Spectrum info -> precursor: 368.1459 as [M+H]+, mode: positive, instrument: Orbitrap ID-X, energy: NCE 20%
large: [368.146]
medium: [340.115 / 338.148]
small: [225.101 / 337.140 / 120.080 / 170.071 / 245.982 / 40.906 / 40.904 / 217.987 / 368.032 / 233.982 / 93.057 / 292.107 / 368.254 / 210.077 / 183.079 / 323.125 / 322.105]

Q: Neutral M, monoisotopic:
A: 367.1393
Q: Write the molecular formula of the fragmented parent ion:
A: C17H18N7O3+
Q: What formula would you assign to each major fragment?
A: 340.115 C15H14N7O3+
Q: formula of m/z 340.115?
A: C15H14N7O3+
Q: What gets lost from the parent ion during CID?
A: C2H4 (ethylene) to 340.115
Q: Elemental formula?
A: C17H17N7O3
Q: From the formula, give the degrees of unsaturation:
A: 13
Q: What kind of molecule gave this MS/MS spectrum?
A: Organonitrogen compounds / Amines
Q: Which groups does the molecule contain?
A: ester; aniline nitrogen; benzene ring
Q: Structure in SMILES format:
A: CCOC(=O)Cc1nnc2c(N(CC)c3ccccc3)nc3nonc3n12
